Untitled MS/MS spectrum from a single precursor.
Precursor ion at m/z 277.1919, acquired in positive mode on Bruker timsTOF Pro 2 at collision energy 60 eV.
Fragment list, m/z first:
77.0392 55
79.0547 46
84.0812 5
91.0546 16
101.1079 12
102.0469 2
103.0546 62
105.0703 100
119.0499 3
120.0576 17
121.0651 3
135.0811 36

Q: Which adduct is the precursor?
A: [M+H]+
Q: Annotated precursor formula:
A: C16H25N2O2+
Q: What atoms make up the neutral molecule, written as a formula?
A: C16H24N2O2
Q: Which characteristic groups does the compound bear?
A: amide, methoxy, secondary amine, benzene ring, piperazine
Q: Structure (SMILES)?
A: CC1CNCCN1C(=O)CC(C)c1ccccc1OC
Q: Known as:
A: 3-(2-methoxyphenyl)-1-(2-methylpiperazin-1-yl)butan-1-one
